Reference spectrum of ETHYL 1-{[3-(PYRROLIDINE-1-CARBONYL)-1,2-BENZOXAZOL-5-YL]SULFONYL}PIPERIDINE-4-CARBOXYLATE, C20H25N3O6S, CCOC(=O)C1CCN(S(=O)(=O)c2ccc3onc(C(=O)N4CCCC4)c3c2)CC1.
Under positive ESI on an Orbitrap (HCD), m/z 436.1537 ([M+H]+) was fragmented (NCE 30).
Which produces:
362.116 100 C17H20N3O4S+
308.070 62 C13H14N3O4S+
98.060 56 C5H8NO+
390.112 27 C18H20N3O5S+
265.064 8 C12H13N2O3S+
82.065 7 C5H8N+
279.043 6 C12H11N2O4S+
55.054 3 C4H7+
181.133 2
181.109 2
